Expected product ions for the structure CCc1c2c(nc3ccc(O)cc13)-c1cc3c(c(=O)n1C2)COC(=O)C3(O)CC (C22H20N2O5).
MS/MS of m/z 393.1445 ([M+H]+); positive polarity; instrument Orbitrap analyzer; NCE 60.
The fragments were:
+++, > 30 %: 57.0333 [C3H5O+], 197.0709, 212.0947, 249.1027 [C16H13N2O+], 263.1183 [C17H15N2O+], 264.1263 [C17H16N2O+], 265.1339 [C17H17N2O+], 293.1293 [C18H17N2O2+], 349.1554 [C21H21N2O3+]. ++, 5–30 %: 211.0869, 225.1026, 250.1122, 277.0981 [C17H13N2O2+], 278.1055 [C17H14N2O2+], 291.1138 [C18H15N2O2+], 292.1215 [C18H16N2O2+].
